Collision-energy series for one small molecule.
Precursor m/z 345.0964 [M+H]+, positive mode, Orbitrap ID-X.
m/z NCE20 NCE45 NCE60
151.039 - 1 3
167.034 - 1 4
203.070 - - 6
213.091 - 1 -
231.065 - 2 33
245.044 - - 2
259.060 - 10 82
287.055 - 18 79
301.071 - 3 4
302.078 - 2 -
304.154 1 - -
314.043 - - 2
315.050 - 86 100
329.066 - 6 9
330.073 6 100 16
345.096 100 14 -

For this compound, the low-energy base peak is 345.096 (C18H17O7+) and the high-energy base peak is 315.050 (C16H11O7+).
Top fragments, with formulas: 330.073 C17H14O7+, 315.050 C16H11O7+, 287.055 C15H11O6+
From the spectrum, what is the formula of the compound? C18H16O7
Chemical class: Flavonoids
Biosynthetic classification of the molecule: Shikimates and Phenylpropanoids > Flavonoids
Top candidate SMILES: COc1cc(O)c2c(=O)c(OC)c(-c3ccc(OC)c(O)c3)oc2c1
Which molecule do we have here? Ayanin
